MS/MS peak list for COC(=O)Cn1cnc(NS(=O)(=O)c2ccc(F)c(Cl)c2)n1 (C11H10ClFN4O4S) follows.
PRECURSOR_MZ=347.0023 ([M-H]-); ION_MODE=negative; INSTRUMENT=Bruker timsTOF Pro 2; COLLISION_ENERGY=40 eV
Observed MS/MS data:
Dominant, >30%	192.953 [C6H3ClFO2S-] / 128.991 [C6H3ClF-] / 174.035 / 210.011 / 232.959
Intermediate, 5-30%	209.003 / 272.965 / 286.981 [C9H5ClFN4O2S-] / 223.019 / 237.996
Minor, <5%	153.987 / 168.997 / 207.964 [C6H4ClFNO2S-] / 196.009
CCS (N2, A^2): 170.9
